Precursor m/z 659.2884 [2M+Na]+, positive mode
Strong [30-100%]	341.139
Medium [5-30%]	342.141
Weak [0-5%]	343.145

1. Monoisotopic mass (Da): 318.1492
2. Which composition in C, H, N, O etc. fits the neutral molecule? C16H19FN4O2
3. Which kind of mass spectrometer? Bruker timsTOF Pro 2
4. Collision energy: stepped 20/40/60 eV
5. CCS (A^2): 255.0
